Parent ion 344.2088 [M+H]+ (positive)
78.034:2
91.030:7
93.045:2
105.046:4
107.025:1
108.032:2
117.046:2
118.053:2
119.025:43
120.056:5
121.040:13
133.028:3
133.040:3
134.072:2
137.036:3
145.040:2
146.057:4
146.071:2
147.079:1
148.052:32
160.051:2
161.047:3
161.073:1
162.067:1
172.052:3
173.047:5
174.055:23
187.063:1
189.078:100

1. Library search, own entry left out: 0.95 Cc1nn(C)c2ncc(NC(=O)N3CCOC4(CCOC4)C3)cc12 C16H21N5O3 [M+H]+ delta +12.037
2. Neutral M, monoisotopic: 343.2008
3. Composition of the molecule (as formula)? C18H25N5O2
4. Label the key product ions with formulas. 189.078 C9H9N4O+, 173.047 C8H5N4O+, 172.052 C9H6N3O+, 121.040 C6H5N2O+, 105.046 C6H5N2+
5. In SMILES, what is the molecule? Cc1nn(C)c2ncc(NC(=O)N3CCC(OC4CCC4)CC3)cc12
6. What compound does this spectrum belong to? 4-cyclobutoxy-N-{1,3-dimethyl-1H-pyrazolo[3,4-b]pyridin-5-yl}piperidine-1-carboxamide
7. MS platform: Bruker timsTOF Pro 2
8. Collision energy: 60 eV
9. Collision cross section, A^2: 196.6
